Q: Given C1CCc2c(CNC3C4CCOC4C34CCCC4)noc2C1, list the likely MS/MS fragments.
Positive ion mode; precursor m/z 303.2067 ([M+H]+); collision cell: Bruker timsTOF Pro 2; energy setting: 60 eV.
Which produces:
    79.0551:1.00 <C6H7+>
    77.0395:0.78 <C6H5+>
    83.0501:0.77 <C5H7O+>
    91.0549:0.74 <C7H7+>
    81.0709:0.48 <C6H9+>
    105.0704:0.48 <C8H9+>
    93.0704:0.27 <C7H9+>
    95.0862:0.20 <C7H11+>
    67.0552:0.17 <C5H7+>
    103.0548:0.09 <C8H7+>
    109.0655:0.08 <C7H9O+>
    81.0345:0.06 <C5H5O+>
    95.0497:0.05 <C6H7O+>
    107.0861:0.04 <C8H11+>
    84.0819:0.03 <C5H10N+>
    65.0396:0.03 <C5H5+>
